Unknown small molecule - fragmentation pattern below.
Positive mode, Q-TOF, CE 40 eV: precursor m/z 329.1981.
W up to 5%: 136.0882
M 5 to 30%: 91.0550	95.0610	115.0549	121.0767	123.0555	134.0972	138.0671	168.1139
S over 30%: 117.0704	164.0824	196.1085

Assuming [M+H]+, subtracting the adduct gives 329.1981 - 1.0073 = 328.1908 Da for the neutral.
10 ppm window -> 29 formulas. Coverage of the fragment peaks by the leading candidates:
C15H25FN4O3 -0.7 ppm, 96%
C18H24N4O2 +2.7 ppm, 100%
C13H25ClN8 +5.3 ppm, 94%
C11H21FN10O +7.4 ppm, 100%
C15H28N4O2S -7.5 ppm, 96%
Coverage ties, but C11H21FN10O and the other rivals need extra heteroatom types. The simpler C18H24N4O2 is right (+2.7 ppm; RDBE 9).
Top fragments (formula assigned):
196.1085 C9H14N3O2+, loss of C9H11N
168.1139 C8H14N3O+, loss of C10H11NO
164.0824 C8H10N3O+, loss of C10H15NO
138.0671 C6H8N3O+, loss of C12H17NO
134.0972 C9H12N+, loss of C9H13N3O2
123.0555 C6H7N2O+, loss of C12H18N2O
117.0704 C9H9+, loss of C9H16N4O2
115.0549 C9H7+, loss of C9H18N4O2
91.0550 C7H7+, loss of C11H18N4O2; benzyl/tropylium
Putative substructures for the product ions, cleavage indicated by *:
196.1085 *C(=O)Nc1c(C)nn(CCOC)c1C
168.1139 *Nc1c(C)nn(CCOC)c1C
164.0824 *CCn1nc(C)c(NC(*)=O)c1C
138.0671 *C(=O)Nc1c(C)nn(*)c1C
Solution: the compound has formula C18H24N4O2 and SMILES COCCn1nc(C)c(NC(=O)NC2CC2c2ccccc2)c1C.
